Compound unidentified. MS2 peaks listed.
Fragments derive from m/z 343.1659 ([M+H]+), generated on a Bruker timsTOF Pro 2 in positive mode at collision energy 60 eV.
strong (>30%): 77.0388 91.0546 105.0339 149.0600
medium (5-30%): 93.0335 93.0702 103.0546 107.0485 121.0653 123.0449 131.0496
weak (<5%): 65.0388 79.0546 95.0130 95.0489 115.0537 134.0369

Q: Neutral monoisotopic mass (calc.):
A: 342.1580
Q: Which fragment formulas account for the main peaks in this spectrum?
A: 149.0600 C9H9O2+; 105.0339 C7H5O+; 77.0388 C6H5+
Q: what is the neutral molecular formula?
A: C19H22N2O4
Q: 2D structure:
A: O=C(c1ccoc1)N1CCC(NCc2cccc3c2OCCO3)CC1
